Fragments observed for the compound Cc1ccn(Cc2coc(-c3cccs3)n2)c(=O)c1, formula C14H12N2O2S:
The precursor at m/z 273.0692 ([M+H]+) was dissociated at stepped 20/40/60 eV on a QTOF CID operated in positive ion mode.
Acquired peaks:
Small peaks (below 5%): 65.039 / 166.014
Mid-size peaks (5-30%): 111.007 / 136.022 [C7H6NS+] / 273.070 [C14H13N2O2S+]
Big peaks (above 30% of base peak): 109.011 / 164.017 [C8H6NOS+]
Ion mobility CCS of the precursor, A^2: 157.1
